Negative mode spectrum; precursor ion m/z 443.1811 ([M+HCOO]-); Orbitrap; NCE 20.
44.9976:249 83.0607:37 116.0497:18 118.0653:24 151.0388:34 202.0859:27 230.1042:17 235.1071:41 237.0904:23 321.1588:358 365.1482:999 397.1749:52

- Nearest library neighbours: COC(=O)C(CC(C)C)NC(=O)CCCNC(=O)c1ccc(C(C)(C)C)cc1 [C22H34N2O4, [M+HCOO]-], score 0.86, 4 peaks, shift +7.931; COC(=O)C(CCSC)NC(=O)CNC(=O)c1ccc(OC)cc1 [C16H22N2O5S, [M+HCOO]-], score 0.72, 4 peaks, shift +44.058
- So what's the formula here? C22H26N2O5
- What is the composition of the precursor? C23H27N2O7-
- Structural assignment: COC(=O)C(Cc1ccccc1)NC(=O)CCCNC(=O)c1cccc(OC)c1
